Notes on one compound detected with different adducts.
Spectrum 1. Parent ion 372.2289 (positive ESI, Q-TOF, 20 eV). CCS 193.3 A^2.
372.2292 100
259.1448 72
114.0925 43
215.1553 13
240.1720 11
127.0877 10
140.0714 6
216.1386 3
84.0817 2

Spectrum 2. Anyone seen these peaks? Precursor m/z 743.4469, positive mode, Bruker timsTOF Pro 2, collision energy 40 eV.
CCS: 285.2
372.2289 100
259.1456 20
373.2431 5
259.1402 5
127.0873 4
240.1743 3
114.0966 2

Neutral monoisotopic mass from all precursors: 371.2216 from 372.2289 as [M+H]+; 371.2198 from 743.4469 as [2M+H]+.
Q: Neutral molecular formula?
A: C21H29N3O3
Q: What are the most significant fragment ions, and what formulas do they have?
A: from the [2M+H]+ precursor, 372.2289 C21H30N3O3+; 259.1456 C15H19N2O2+; 127.0873 C6H11N2O+
Q: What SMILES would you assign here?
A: O=C(CCc1ccccc1)N1CCC(NC(=O)N2CCC3(COC3)C2)CC1
